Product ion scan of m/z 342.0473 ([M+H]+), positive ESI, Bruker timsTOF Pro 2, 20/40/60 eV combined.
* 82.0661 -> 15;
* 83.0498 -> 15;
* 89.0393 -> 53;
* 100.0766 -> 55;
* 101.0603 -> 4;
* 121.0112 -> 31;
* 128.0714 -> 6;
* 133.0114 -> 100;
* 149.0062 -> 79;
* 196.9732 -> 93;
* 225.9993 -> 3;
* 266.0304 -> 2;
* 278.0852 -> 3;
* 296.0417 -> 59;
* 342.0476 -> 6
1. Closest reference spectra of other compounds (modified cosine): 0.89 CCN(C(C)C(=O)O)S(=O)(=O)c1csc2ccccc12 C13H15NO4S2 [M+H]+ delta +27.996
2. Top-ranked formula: C14H15NO5S2
3. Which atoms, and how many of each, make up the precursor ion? C14H16NO5S2+
4. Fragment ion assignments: 296.0417 C13H14NO3S2+; 196.9732 C8H5O2S2+; 133.0114 C8H5S+
5. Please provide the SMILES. O=C(O)C(NS(=O)(=O)c1csc2ccccc12)C1CCOC1
6. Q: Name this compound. 2-(1-benzothiophene-3-sulfonamido)-2-(oxolan-3-yl)acetic acid
